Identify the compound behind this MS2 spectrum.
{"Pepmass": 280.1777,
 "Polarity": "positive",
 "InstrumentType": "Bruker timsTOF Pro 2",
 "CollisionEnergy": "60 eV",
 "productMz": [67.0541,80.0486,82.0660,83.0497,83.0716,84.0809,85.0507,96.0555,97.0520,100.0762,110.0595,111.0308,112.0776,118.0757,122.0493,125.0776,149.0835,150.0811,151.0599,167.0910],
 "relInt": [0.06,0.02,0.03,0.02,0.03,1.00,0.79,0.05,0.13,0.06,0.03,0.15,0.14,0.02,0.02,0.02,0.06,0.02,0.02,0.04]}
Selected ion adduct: [M+H]+. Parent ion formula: C13H22N5O2+. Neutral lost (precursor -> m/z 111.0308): C10H19NO. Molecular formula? C13H21N5O2. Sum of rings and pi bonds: 6. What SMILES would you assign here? CC(C)(C)C(=O)N1CCCC(C(=O)Nc2nnc[nH]2)C1.
